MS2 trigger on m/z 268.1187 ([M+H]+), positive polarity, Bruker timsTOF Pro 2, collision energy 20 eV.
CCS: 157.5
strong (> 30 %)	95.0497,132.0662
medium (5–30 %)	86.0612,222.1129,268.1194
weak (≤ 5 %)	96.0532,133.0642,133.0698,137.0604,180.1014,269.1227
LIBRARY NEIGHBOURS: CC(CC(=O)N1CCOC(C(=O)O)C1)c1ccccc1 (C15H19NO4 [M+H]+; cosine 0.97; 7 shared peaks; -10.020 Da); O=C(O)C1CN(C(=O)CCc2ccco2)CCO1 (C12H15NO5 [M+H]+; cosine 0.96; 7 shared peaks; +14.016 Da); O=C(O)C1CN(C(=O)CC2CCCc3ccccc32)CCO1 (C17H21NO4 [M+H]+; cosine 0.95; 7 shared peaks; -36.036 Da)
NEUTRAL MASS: 267.1107
FORMULA: C13H17NO5
NAME: 4-[3-(5-methylfuran-2-yl)propanoyl]morpholine-2-carboxylic acid
SMILES: Cc1ccc(CCC(=O)N2CCOC(C(=O)O)C2)o1
